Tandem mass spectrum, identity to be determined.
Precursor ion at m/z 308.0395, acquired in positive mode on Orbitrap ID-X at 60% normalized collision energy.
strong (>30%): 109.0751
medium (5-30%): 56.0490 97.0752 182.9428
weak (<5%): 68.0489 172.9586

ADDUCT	[M+H]+
NEUTRAL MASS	307.0320
PRECURSOR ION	C13H15BrN3O+
FORMULA	C13H14BrN3O
GROUPS	amide; benzene ring; pyrazole; aryl bromide
SMILES	Cc1c(CNC(=O)c2cccc(Br)c2)cnn1C
